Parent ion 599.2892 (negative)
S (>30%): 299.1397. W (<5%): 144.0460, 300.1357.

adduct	[2M-H]-
formula	C17H20N2O3
smiles	c1ccc2c(=O)[nH]cc(C(=O)N3CCC(C)C(CO)C3)c2c1
name	4-[3-(hydroxymethyl)-4-methylpiperidine-1-carbonyl]-1,2-dihydroisoquinolin-1-one
instrument	Bruker timsTOF Pro 2
collision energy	60 eV
ccs	246.5
